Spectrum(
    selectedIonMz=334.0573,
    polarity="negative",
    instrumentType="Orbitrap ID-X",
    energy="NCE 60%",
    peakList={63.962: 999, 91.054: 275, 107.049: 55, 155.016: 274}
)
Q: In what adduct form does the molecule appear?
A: [M-H]-
Q: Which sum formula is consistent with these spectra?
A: C16H17NO3S2
Q: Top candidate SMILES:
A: Cc1ccc(S(=O)(=O)CNC(=S)c2cccc(OC)c2)cc1
